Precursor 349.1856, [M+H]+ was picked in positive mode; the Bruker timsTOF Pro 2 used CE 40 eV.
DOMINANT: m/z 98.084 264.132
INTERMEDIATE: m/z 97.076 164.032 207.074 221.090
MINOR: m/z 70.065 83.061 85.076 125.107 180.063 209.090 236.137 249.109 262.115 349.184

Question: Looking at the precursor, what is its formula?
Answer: C15H24F3N4O2+
Question: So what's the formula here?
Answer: C15H23F3N4O2
Question: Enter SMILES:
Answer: O=C(CN1CCN(C2CCN(CC(F)(F)F)C2=O)CC1)NC1CC1
Question: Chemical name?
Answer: N-cyclopropyl-2-{4-[2-oxo-1-(2,2,2-trifluoroethyl)pyrrolidin-3-yl]piperazin-1-yl}acetamide
